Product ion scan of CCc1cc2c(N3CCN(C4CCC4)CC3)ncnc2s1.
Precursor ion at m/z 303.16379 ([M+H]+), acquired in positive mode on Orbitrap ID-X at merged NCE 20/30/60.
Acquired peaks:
ms2:
  55.05384: 7  # C4H7+
  163.03227: 4  # C8H7N2S+
  191.05105: 28  # C9H9N3S+
  206.07449: 100  # C10H12N3S+
  217.06685: 5  # C11H11N3S+
  232.09036: 10  # C12H14N3S+
  303.16355: 45  # C16H23N4S+
